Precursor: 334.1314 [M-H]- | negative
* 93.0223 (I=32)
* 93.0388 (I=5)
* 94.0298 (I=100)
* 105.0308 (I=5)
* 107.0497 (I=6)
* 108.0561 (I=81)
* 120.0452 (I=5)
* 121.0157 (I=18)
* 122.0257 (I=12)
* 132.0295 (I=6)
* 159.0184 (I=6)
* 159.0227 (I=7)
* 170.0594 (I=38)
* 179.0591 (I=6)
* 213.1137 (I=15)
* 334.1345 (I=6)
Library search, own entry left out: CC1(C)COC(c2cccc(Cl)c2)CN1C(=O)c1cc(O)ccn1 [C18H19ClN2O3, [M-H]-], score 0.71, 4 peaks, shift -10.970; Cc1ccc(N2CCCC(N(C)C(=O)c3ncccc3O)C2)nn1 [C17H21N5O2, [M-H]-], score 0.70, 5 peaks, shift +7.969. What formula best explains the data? C18H17N5O2. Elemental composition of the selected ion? C18H16N5O2-. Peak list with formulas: 122.0257 C6H4NO2-, 121.0157 C4HN4O-, 108.0561 C5H6N3-, 94.0298 C5H4NO-, 93.0223 C3HN4-. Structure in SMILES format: c1(Oc2ccccc2)ncccc1C(=O)NCc1nnc2n1CCC2. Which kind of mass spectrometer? Bruker timsTOF Pro 2. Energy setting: 40 eV. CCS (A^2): 177.7.
